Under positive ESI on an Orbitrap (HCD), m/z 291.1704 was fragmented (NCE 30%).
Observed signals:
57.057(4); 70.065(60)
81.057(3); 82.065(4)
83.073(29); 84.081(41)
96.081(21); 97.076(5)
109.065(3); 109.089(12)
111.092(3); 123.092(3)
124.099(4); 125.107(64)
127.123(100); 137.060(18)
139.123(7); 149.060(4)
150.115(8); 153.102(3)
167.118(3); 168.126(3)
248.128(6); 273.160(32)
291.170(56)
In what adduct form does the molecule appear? [M+H]+
Possible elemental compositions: C16H22N2O3 (+0.3 ppm), C9H22N8OS (-2.1 ppm), C11H23ClN6O (+3.2 ppm), C13H23FN2O4 (-3.7 ppm), C10H23N6O2P (+3.8 ppm); 7 CHNOPSFCl formulas within 5 ppm
Formula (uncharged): C16H22N2O3
Peak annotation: 273.160 C16H21N2O2+, 127.123 C7H15N2+, 125.107 C7H13N2+, 84.081 C5H10N+, 70.065 C4H8N+
Suggested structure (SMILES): COc1ccc(OCC(=O)N2CCN3CCCC3C2)cc1
